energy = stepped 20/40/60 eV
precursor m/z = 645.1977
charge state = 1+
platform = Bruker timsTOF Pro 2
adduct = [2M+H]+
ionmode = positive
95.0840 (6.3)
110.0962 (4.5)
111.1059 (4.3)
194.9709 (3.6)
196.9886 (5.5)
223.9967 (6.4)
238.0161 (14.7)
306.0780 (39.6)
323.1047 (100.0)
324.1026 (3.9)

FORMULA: C13H17F3N2O2S
FRAGMENTS: 111.1059 C7H13N+, 110.0962 C7H12N+, 95.0840 C7H11+
SMILES: CC1CCCN(S(=O)(=O)c2cc(F)c(F)c(F)c2)C1CN
